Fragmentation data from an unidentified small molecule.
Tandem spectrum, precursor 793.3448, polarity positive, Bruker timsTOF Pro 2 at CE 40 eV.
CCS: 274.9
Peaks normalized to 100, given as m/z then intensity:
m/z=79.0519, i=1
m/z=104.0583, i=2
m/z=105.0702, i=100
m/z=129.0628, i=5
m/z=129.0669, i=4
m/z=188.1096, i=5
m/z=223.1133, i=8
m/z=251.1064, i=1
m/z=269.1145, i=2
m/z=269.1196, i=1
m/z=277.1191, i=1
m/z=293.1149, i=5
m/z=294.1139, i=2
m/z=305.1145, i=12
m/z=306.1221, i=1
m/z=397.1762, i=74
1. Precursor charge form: [2M+H]+
2. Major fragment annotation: 397.1762 C22H25N2O5+, 305.1145 C15H17N2O5+, 293.1149 C14H17N2O5+, 129.0669 C5H9N2O2+, 105.0702 C8H9+
3. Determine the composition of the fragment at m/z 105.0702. C8H9+
4. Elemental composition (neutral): C22H24N2O5
5. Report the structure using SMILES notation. Cc1ccc(CN2C(=O)CCC2C(=O)NCc2cccc(OCC(=O)O)c2)cc1
6. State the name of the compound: 2-{3-[({1-[(4-methylphenyl)methyl]-5-oxopyrrolidin-2-yl}formamido)methyl]phenoxy}acetic acid
